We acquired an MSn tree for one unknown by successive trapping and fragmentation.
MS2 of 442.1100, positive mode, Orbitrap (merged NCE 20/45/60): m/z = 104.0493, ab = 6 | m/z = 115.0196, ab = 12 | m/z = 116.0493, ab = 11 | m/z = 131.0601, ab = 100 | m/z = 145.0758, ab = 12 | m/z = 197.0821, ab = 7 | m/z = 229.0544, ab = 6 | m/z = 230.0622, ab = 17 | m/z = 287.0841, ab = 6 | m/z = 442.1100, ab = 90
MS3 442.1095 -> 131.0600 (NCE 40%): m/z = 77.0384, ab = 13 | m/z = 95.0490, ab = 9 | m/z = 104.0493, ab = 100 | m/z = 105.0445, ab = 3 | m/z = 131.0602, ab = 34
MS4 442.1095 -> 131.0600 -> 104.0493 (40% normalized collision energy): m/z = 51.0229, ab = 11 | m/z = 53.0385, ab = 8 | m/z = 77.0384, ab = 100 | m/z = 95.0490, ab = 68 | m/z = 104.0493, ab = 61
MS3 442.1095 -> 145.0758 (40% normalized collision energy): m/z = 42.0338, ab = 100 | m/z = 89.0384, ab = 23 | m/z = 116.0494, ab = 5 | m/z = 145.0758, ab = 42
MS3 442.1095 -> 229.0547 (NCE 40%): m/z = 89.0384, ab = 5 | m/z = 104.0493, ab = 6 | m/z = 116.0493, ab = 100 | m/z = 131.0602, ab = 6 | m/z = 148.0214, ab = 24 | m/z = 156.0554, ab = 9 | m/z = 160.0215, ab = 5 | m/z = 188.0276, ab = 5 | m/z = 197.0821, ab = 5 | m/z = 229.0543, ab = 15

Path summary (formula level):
C21H21ClN5O2S+ -(C10H12ClNO2)-> C11H9N4S+
ADDUCT	[M+H]+
FORMULA	C21H20ClN5O2S
SMILES	C(Oc1c(C)cc(C)cc1Cl)C(=O)NCc1ccc(-c2nn3c(C)nnc3s2)cc1
